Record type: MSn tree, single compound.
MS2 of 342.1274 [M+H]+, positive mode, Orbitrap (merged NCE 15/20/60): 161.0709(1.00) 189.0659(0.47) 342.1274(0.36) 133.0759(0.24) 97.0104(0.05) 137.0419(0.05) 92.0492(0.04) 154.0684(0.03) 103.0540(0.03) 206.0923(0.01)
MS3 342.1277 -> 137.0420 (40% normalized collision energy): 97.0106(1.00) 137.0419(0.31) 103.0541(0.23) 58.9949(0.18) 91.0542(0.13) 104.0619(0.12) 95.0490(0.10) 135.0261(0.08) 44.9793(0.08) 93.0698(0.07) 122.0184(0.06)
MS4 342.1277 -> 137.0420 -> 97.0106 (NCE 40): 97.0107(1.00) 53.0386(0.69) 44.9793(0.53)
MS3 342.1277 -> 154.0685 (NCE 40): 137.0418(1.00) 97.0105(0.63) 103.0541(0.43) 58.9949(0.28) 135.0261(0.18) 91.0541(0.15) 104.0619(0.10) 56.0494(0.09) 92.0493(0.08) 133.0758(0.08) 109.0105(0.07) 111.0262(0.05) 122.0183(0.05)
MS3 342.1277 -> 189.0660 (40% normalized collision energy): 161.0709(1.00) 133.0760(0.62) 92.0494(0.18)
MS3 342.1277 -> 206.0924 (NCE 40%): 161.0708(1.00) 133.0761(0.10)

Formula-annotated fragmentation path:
C18H20N3O2S+ -(C10H11N3O2)-> C8H9S+ -(C3H4)-> C5H5S+
C18H20N3O2S+ -(C10H8N2O2)-> C8H12NS+
C18H20N3O2S+ -(C8H11NS)-> C10H9N2O2+
C18H20N3O2S+ -(C8H8S)-> C10H12N3O2+
FORMULA: C18H19N3O2S
SMILES: Cn1c(=O)n(CC(=O)N2CCCC2c2ccsc2)c2ccccc21
